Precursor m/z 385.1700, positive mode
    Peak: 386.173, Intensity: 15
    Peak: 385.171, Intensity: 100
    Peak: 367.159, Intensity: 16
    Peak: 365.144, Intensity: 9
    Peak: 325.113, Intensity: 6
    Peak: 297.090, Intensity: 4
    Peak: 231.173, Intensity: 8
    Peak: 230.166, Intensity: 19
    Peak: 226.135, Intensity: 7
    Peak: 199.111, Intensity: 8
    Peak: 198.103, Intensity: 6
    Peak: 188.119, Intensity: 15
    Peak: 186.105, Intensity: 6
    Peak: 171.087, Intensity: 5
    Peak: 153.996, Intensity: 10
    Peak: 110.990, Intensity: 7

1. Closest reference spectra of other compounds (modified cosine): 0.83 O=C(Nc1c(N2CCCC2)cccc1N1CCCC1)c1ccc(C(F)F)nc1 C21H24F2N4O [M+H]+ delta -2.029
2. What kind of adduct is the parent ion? [M+H]+
3. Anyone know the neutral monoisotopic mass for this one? 384.1620
4. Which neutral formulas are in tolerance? C20H24N4O2S (+1.9 ppm), C18H29N2O3PS (-2.4 ppm), C13H24F3N6O2P (-6.0 ppm), C19H23F3N2O3 (-8.7 ppm); 99 CHNOPSFCl formulas within 10 ppm
5. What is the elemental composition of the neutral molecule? C20H24N4O2S
6. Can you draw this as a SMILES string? NC(=O)c1ccc(C(=O)Nc2c(N3CCCC3)cccc2N2CCCC2)s1
7. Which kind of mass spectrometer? Bruker timsTOF Pro 2
8. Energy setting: 20/40/60 eV combined
9. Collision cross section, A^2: 193.0
